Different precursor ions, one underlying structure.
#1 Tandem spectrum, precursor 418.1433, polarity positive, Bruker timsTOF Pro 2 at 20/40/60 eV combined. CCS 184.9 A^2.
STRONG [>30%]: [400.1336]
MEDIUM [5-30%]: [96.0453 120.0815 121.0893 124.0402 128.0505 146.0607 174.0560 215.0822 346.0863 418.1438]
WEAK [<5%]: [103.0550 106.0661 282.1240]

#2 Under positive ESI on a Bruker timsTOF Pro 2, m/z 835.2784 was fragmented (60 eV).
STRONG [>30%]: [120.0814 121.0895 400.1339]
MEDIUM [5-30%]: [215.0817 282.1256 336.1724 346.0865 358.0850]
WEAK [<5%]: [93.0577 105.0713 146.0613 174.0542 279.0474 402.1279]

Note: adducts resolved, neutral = 417.1360 from 418.1433 as [M+H]+; 417.1356 from 835.2784 as [2M+H]+.
1. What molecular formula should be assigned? C20H23N3O5S
2. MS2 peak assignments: from the [M+H]+ precursor, 400.1336 C20H22N3O4S+; 215.0822 C12H11N2O2+; 124.0402 C6H6NO2+; 121.0893 C8H11N+; 120.0815 C8H10N+
3. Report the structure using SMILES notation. Cc1nc(C)c(C(=O)Nc2cccc(S(=O)(=O)N3CC4CC5CC4C3C5O)c2)o1
